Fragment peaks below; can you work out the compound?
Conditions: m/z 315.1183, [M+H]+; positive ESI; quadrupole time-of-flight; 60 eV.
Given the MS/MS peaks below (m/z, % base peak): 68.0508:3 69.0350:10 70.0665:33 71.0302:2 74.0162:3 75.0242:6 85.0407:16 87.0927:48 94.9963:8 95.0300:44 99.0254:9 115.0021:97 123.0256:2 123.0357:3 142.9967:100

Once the [M+H]+ adduct is accounted for, M = 315.1183 - 1.0073 = 314.1110 Da.
Accurate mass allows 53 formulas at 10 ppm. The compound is C14H19FN2O3S (+3.1 ppm, 6 rings plus double bonds).
Diagnostic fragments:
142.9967 C6H4FOS+, loss of C8H16N2O2
115.0021 C5H4FS+, loss of C9H16N2O3
95.0300 C6H4F+, loss of C8H16N2O3S
87.0927 C4H11N2+, loss of C10H9FO3S
70.0665 C4H8N+, loss of C10H12FNO3S; pyrrolinium (proline/pyrrolidine immonium)
Assign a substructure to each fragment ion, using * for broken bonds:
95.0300 *c1ccc(F)cc1
87.0927 *N1CCC(N)C1
Compound: CC(CC(=O)N1CCC(N)C1)S(=O)(=O)c1ccc(F)cc1; Formula: C14H19FN2O3S
